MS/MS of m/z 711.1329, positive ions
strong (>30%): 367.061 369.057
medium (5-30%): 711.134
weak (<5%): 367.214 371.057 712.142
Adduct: [2M+Na]+
Neutral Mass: 344.0710
Formula: C13H17ClN4O3S
Instrument: Bruker timsTOF Pro 2
Collision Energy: 20 eV
Ccs: 265.0
